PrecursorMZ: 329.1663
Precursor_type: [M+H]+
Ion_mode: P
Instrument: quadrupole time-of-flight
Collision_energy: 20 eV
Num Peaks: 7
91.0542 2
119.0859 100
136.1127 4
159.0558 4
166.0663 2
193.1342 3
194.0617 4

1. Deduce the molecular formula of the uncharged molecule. C19H21FN2O2
2. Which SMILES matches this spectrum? CCc1ccc(CNC(=O)CNC(=O)Cc2cccc(F)c2)cc1
